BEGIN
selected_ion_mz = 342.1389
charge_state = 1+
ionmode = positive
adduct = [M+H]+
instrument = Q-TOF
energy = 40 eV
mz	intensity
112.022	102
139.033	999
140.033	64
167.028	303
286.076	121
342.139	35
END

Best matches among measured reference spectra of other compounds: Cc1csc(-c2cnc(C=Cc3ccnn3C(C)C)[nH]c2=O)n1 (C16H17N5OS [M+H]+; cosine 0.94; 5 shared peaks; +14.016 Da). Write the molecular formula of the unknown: C17H19N5OS. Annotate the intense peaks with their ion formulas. 286.076 C13H12N5OS+. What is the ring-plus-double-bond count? 11. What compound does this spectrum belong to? 5-(4-methyl-1,3-thiazol-2-yl)-2-{2-[1-(2-methylpropyl)-1H-pyrazol-5-yl]ethenyl}-3,4-dihydropyrimidin-4-one. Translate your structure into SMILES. c1cnn(CC(C)C)c1C=Cc1ncc(-c2nc(C)cs2)c(=O)[nH]1.
